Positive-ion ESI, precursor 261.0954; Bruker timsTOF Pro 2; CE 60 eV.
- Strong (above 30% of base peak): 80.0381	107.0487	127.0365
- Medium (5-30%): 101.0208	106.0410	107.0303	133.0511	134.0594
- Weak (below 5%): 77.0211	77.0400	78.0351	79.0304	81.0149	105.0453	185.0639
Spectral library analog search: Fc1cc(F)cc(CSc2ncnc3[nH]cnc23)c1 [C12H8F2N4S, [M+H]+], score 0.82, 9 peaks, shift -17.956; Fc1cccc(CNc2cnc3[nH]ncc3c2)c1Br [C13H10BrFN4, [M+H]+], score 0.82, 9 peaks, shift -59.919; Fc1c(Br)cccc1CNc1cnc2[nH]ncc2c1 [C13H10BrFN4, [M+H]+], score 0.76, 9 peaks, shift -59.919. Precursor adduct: [M+H]+. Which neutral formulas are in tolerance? C8H16N6S2 (+1.3 ppm), C13H10F2N4 (+3.0 ppm), C7H12F4N4O2 (-5.8 ppm), C8H19ClFN2O2P (+9.4 ppm), C10H14F2N4S (-10.0 ppm); 26 CHNOPSFCl formulas within 10 ppm. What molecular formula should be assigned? C13H10F2N4. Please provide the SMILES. Fc1cccc(F)c1CNc1cnc2[nH]ncc2c1.
